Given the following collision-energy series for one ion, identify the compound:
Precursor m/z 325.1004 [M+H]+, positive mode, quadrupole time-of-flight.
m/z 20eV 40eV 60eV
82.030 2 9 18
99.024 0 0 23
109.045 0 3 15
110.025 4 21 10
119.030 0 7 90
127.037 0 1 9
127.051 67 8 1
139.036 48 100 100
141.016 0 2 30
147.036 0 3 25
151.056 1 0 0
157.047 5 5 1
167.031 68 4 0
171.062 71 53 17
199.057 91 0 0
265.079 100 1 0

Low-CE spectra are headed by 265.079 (C13H11F2N2O2+); high-CE spectra are headed by 139.036 (C8H5F2+).
{"formula": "C15H14F2N2O4", "smiles": "COC(=O)C(C)(NC(=O)c1cc(C)no1)c1cc(F)ccc1F"}
